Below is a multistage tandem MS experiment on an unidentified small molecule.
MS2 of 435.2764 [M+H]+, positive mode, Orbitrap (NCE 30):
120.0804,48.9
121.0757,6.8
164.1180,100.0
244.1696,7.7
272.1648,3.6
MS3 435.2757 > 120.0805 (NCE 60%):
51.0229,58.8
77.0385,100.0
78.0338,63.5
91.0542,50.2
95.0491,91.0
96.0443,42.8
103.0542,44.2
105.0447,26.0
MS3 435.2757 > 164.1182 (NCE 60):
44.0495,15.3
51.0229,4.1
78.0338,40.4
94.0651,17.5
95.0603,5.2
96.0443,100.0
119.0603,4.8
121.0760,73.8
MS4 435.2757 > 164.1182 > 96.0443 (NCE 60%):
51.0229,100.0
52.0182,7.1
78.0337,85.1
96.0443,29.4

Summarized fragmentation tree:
C26H35N4O2+ -(C18H25N3O2)-> C8H10N+
C26H35N4O2+ -(C17H21NO2)-> C9H14N3+
1. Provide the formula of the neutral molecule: C26H34N4O2
2. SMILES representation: O=C(CC1CCCCC1)NC(Cc1ccccc1)C(=O)N1CCN(c2ccccn2)CC1
3. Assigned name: 2-CYCLOHEXYL-N-{1-OXO-3-PHENYL-1-[4-(PYRIDIN-2-YL)PIPERAZIN-1-YL]PROPAN-2-YL}ACETAMIDE
